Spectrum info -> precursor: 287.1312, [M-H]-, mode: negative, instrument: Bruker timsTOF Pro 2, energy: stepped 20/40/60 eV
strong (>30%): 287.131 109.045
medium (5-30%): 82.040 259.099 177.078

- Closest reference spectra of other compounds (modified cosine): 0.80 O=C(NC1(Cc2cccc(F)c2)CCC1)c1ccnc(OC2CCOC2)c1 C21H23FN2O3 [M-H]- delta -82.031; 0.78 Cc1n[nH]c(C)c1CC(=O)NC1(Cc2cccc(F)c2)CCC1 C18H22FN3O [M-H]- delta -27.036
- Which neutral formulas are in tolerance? C15H17FN4O (-0.6 ppm), C12H18F2N4O2 (-4.5 ppm), C8H14F2N10 (+4.8 ppm), C10H20N6O2S (+5.7 ppm), C8H22FN4O4P (+7.7 ppm); 24 CHNOPSFCl formulas within 10 ppm
- Empirical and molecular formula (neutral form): C15H17FN4O
- Peak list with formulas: 259.099 C13H12FN4O-; 177.078 C8H9N4O-; 109.045 C7H6F-; 82.040 C3H4N3-
- Compound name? N-{1-[(3-fluorophenyl)methyl]cyclobutyl}-1-methyl-1H-1,2,3-triazole-5-carboxamide
- In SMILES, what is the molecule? Cn1nncc1C(=O)NC1(Cc2cccc(F)c2)CCC1
